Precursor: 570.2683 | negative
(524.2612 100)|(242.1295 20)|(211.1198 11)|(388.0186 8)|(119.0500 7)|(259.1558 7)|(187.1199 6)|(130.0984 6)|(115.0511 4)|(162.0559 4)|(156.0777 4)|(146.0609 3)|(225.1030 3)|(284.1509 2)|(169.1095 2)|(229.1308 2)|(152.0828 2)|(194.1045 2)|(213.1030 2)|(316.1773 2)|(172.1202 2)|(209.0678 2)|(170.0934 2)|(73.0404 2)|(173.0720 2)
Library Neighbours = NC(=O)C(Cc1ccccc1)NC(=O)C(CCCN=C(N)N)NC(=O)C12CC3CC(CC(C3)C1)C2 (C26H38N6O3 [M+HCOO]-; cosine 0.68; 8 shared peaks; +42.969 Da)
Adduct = [M+HCOO]-
Formula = C26H35N7O5
Fragments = 524.2612 C26H34N7O5-; 242.1295 C14H16N3O-; 211.1198 C9H15N4O2-
Neutral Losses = CH2O2 (formic acid from the adduct) to 524.2612
Rdbe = 13
Smiles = CC(=O)NC(Cc1ccc(O)cc1)C(=O)NC(CCCN=C(N)N)C(=O)NC(Cc1ccccc1)C(N)=O
Name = DTP3
Instrument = Orbitrap ID-X, MSn scans merged into one pseudo-MS2
Collision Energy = stepped or merged NCE 15/20/40/60
